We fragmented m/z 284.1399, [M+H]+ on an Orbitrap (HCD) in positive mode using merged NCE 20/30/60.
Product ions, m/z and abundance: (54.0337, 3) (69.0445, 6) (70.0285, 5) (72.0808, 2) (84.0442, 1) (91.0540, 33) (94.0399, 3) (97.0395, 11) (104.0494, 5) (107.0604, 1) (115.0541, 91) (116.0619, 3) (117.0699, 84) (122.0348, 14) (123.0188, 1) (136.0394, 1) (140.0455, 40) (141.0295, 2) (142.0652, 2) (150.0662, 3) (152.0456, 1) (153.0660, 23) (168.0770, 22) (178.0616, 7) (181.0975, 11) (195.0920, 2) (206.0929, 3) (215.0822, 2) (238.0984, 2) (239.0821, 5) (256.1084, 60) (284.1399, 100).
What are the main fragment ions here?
256.1084 C14H14N3O2+, 168.0770 C7H10N3O2+, 153.0660 C7H9N2O2+, 140.0455 C5H6N3O2+, 122.0348 C5H4N3O+, 117.0699 C9H9+, 115.0541 C9H7+, 91.0540 C7H7+
What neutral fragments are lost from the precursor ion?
C2H4 (ethylene) to 256.1084
Assigned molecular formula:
C16H17N3O2
Which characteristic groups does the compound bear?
ester, aniline nitrogen, benzene ring, pyrimidine
Best-matching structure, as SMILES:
CCOC(=O)c1cnc(NC2(c3ccccc3)CC2)nc1
